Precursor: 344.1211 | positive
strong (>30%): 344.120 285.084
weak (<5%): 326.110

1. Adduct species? [M+H]+
2. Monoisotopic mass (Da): 343.1132
3. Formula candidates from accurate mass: C18H15F2N3O2 (+1.7 ppm), C11H22ClN3O7 (-2.3 ppm), C15H22ClN3O2S (+4.9 ppm); 70 CHNOPSFCl formulas within 10 ppm
4. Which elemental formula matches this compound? C18H15F2N3O2
5. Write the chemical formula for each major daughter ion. 285.084 C16H11F2N2O+
6. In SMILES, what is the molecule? CNC(=O)Cn1ccc2ccc(NC(=O)c3cccc(F)c3F)cc21
7. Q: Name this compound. 2,3-difluoro-N-{1-[(methylcarbamoyl)methyl]-1H-indol-6-yl}benzamide
8. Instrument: Bruker timsTOF Pro 2
9. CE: 20 eV
10. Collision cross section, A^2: 175.8
